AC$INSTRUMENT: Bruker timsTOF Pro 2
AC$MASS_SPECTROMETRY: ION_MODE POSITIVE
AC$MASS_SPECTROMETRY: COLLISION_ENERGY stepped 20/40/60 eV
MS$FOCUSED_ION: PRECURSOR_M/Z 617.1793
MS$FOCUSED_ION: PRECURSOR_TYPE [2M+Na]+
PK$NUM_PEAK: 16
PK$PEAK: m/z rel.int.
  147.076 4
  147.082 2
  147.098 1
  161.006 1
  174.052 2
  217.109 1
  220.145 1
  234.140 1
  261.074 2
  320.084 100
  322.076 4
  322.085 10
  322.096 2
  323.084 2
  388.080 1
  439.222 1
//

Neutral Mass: 297.0947
Precursor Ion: C26H32F2N6NaO4S2+
Formula: C13H16FN3O2S
Smiles: CCCc1cc(NS(=O)(=O)Cc2cccc(F)c2)n[nH]1
